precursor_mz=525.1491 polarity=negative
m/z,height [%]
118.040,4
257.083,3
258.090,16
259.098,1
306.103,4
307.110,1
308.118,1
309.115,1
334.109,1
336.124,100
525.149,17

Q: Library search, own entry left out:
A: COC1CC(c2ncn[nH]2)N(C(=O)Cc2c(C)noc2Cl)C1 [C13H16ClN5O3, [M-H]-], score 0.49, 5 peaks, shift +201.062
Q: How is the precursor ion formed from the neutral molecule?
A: [M-H]-
Q: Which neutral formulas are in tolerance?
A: C33H22F4O2 (+1.5 ppm), C16H31F4N6O3PS2 (-1.7 ppm), C31H22N6OS (-2.3 ppm), C16H32F2N4O9S2 (-2.9 ppm), C17H22F4N8O7 (+3.1 ppm); 265 CHNOPSFCl formulas within 5 ppm
Q: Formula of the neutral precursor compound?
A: C31H22N6OS
Q: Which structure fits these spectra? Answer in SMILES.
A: Cc1nc2ccc(-c3c(Nc4ccccn4)[nH]c4c(-c5ccccc5)c(-c5ccccc5)nn4c3=O)cc2s1
Q: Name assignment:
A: MAT2A inhibitor
Q: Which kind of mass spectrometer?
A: Orbitrap ID-X
Q: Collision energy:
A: stepped or merged NCE 20/45/60
